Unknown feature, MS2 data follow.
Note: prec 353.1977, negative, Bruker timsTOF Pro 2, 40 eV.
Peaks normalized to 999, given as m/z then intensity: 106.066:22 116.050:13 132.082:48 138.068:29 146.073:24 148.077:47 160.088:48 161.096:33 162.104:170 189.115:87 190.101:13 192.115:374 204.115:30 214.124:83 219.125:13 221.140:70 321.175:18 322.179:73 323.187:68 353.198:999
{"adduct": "[M-H]-", "formula": "C20H26N4O2", "smiles": "COCc1n[nH]c(C2CN(C(=O)c3c(C)cccc3C)CC2C2CC2)n1"}
